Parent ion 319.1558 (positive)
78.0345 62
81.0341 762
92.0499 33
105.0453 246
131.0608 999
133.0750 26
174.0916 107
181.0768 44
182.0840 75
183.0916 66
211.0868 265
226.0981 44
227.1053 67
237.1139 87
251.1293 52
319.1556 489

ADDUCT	[M+H]+
NEUTRAL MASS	318.1481
CANDIDATE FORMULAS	C11H20ClFN8 (+0.5 ppm), C19H18N4O (+1.5 ppm), C16H24F2O2S (+6.3 ppm), C10H21F3N4O4 (-9.3 ppm); 39 CHNOPSFCl formulas within 10 ppm
FORMULA	C19H18N4O
PRECURSOR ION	C19H19N4O+
FRAGMENTS	211.0868 C13H11N2O+, 131.0608 C8H7N2+, 81.0341 C5H5O+
SMILES	c1coc(CN(Cc2cccnc2)Cc2cn3ccccc3n2)c1
INSTRUMENT	Bruker timsTOF Pro 2
COLLISION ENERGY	stepped 20/40/60 eV
CCS	170.3
